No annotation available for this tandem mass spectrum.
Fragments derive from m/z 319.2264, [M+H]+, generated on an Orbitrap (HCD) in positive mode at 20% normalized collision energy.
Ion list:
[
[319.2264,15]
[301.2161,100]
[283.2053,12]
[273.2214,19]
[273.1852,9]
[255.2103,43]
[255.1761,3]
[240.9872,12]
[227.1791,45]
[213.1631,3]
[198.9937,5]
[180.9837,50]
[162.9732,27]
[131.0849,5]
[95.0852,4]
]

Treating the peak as [M+H]+ leaves a neutral of 319.2264 - 1.0073 = 318.2191 Da.
Searched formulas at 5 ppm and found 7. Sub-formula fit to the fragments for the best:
C20H30O3 -1.2 ppm, 68%
C14H31N4O2P +2.1 ppm, 51%
C13H30N6OS -3.3 ppm, 34%
C17H31FO4 -4.8 ppm, 52%
Since C20H30O3 explains more fragment intensity than any rival, it was chosen (-1.2 ppm, RDBE 6).
Candidate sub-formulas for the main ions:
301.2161 C20H29O2+, loss of water (H2O)
283.2053 C20H27O+, loss of two waters (H4O2)
273.2214 C19H29O+, loss of formic acid (or H2O + CO) (CH2O2)
273.1852 C18H25O2+, loss of C2H6O
255.2103 C19H27+, loss of CH4O3
227.1791 C17H23+, loss of C3H8O3
213.1631 C16H21+, loss of C4H10O3
131.0849 C10H11+, loss of C10H20O3
95.0852 C7H11+, loss of C13H20O3
Parts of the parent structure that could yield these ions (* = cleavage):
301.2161 *C1(C)CC23CCC4C5(C)CCCC4(COC5=O)C2CCC1C3
273.2214 *CC12CCCC(*)(C)C1CCC13CC(CCC12)C(C)(O)C3
273.1852 *CC12CCC3C4(C)CCCC3(COC4=O)C1CCC(*)C2
NP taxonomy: Terpenoids / Diterpenoids
Assigned: Tripterifordin / C20H30O3 / CC1(O)CC23CCC4C5(C)CCCC4(COC5=O)C2CCC1C3
